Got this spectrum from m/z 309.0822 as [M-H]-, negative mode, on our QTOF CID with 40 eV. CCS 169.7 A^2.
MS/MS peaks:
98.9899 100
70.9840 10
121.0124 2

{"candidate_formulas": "C16H20ClO2P (+1.7 ppm), C16H14N4OS (+2.1 ppm), C8H18F3N2O5P (-3.4 ppm), C8H18F4N4S2 (-4.6 ppm); 60 CHNOPSFCl formulas within 10 ppm", "formula": "C16H14N4OS", "rdbe": "12", "smiles": "O=C(Nc1ccccc1)c1ccc(CSc2nnc[nH]2)cc1"}
